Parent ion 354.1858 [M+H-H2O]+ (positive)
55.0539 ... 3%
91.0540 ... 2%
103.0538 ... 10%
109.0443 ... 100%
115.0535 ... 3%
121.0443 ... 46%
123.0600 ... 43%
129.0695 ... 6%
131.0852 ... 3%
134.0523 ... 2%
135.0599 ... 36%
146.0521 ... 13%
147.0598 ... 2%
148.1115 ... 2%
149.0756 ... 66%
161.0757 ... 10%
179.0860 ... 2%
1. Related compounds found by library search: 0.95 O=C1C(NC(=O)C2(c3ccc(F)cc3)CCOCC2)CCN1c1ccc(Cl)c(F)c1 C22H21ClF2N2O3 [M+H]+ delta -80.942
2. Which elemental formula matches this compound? C22H26FNO3
3. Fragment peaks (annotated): 161.0757 C11H10F+, 149.0756 C10H10F+, 146.0521 C10H7F+, 135.0599 C9H8F+, 123.0600 C8H8F+, 121.0443 C8H6F+, 109.0443 C7H6F+, 103.0538 C8H7+
4. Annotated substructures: amide, alcohol, benzene ring, aryl fluoride
5. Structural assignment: Cc1cc(C)cc(C(O)CNC(=O)C2(c3ccc(F)cc3)CCOCC2)c1
6. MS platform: Orbitrap ID-X
7. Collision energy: NCE 60
